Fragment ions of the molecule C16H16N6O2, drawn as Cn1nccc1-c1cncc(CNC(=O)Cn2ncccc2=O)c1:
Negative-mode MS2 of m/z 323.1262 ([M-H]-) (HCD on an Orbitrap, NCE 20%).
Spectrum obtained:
41.998 3 CNO-
81.021 10
82.029 5
95.024 3
109.040 100 C5H5N2O-
213.077 3
323.125 3 C16H15N6O2-
